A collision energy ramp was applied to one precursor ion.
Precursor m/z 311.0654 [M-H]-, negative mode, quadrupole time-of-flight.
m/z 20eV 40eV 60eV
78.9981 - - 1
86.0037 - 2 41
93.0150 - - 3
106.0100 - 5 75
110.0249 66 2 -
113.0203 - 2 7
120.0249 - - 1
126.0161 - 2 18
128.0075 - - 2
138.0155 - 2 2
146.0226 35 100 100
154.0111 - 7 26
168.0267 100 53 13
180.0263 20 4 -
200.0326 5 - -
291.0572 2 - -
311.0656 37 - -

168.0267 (C8H4F2NO-) rules the low-energy spectrum, and 146.0226 (C6H3F3N-) rules the high-energy one.
FORMULA: C14H11F3N2O3
SMILES: O=C(CCNC(=O)c1ccco1)Nc1ccc(F)c(F)c1F
